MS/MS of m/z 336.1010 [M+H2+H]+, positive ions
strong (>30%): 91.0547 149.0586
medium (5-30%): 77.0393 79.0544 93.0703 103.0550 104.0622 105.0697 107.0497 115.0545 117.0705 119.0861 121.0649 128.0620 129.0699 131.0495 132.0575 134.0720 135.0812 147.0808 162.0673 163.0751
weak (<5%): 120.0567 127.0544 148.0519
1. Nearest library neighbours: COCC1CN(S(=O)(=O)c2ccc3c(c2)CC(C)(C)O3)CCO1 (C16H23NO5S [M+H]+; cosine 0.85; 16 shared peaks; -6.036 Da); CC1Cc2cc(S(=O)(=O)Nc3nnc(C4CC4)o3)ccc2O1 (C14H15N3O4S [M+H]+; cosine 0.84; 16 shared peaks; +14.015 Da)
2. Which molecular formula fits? C17H16ClNO4
3. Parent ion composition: C17H19ClNO4+
4. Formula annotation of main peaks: 149.0586 C9H9O2+, 117.0705 C9H9+, 91.0547 C7H7+
5. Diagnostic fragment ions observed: 91.0547 = benzyl/tropylium; 77.0393 = phenyl
6. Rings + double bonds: 10
7. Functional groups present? carboxylic acid; amide; benzene ring; furan; aryl chloride
8. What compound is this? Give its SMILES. Cc1coc(CC(=O)O)c1C(=O)N1CCc2cc(Cl)ccc2C1
9. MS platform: Bruker timsTOF Pro 2
10. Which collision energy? 60 eV
11. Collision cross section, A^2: 183.1
